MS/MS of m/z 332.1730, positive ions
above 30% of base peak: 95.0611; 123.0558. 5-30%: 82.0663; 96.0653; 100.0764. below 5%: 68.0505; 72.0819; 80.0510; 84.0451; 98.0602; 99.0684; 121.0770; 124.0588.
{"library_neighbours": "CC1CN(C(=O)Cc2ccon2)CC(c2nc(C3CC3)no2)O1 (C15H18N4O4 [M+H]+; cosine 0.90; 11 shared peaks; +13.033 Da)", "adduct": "[M+H]+", "formula": "C16H21N5O3", "fragments": "123.0558 C6H7N2O+, 100.0764 C5H10NO+, 95.0611 C5H7N2+, 82.0663 C5H8N+, 72.0819 C4H10N+, 68.0505 C4H6N+", "groups": "amide, morpholine, pyrazole", "smiles": "c1(CC(=O)N2CCOC(C)C2c2nc(C3CC3)no2)ccnn1C", "instrument": "Bruker timsTOF Pro 2", "collision_energy": "60 eV", "ccs": "183.0"}
